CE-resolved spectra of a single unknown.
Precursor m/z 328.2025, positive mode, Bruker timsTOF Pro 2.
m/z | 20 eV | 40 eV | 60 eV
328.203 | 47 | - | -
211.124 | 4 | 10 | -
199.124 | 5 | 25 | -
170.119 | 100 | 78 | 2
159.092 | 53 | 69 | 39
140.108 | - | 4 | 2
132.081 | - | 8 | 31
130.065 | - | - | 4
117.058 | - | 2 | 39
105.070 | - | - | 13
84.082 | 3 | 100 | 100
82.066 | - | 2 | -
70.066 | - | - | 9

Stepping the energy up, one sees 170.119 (C9H16NO2+) lose its lead to 84.082 (C5H10N+).
1. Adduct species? [M+H]+
2. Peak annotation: 211.124 C14H15N2+; 199.124 C13H15N2+; 170.119 C9H16NO2+; 159.092 C10H11N2+; 132.081 C9H10N+; 117.058 C8H7N+; 84.082 C5H10N+
3. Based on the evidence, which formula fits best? C19H25N3O2
4. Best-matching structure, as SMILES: Cc1[nH]c(C2CCCN2CC2(CO)COC2)nc1-c1ccccc1
